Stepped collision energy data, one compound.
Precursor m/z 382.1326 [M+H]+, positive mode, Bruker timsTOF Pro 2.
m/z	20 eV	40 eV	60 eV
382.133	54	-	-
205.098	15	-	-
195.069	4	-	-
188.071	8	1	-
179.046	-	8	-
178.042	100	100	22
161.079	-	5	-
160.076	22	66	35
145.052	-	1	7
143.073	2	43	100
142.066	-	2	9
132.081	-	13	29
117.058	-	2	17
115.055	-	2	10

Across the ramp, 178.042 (C10H9ClN+) is the base peak at the low end and 143.073 (C10H9N+) at the high end.
Write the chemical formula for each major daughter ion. 205.098 C11H13N2O2+, 178.042 C10H9ClN+, 160.076 C10H10NO+, 143.073 C10H9N+, 132.081 C9H10N+, 117.058 C8H7N+, 115.055 C9H7+
Assigned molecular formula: C21H20ClN3O2
Annotated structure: CN1C(=O)CC(C(=O)NCCc2c[nH]c3cc(Cl)ccc23)c2ccccc21
